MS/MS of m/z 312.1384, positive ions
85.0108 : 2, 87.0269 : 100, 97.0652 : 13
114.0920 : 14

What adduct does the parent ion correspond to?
[M+H]+
What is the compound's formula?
C14H21N3O3S
Fragment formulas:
114.0920 C6H12NO+; 97.0652 C6H9O+; 87.0269 C4H7S+
Title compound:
N-[(3-methyl-1,2,4-oxadiazol-5-yl)(oxan-4-yl)methyl]thiolane-2-carboxamide
What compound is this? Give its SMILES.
Cc1noc(C(NC(=O)C2CCCS2)C2CCOCC2)n1
MS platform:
Bruker timsTOF Pro 2
Collision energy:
40 eV
Collision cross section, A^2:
169.8
